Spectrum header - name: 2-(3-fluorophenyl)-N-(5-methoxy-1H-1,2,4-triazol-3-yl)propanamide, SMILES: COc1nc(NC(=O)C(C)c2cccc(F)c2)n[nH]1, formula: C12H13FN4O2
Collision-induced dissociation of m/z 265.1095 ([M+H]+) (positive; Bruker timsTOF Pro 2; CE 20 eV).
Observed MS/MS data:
100.0392 | 100; 115.0624 | 999 <C3H7N4O+>; 123.0597 | 104 <C8H8F+>
Ion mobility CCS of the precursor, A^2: 251.6
